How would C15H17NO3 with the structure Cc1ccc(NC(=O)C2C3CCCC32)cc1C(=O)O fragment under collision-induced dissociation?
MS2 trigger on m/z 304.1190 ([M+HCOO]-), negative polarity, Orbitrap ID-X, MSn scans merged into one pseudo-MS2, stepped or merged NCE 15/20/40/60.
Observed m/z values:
+++ [over 30%]: m/z 258.113 [C15H16NO3-] / 214.123 [C14H16NO-] / 106.066 [C7H8N-]
++ [5 to 30%]: m/z 124.077 [C7H10NO-] / 41.998 [CNO-]
+ [up to 5%]: m/z 107.050 [C7H7O-]
